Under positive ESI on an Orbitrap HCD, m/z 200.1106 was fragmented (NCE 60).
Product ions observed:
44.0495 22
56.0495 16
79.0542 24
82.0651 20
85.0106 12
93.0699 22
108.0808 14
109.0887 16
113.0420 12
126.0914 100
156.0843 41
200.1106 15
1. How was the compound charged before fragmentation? [M+H]+
2. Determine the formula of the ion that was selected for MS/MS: C10H18NOS+
3. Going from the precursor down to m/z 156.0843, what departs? C2H4O
4. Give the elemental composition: C10H17NOS
5. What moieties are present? tertiary amine; thioether; piperidine
6. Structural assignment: CC1OC2(CS1)CN1CCC2CC1
7. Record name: Cevimeline
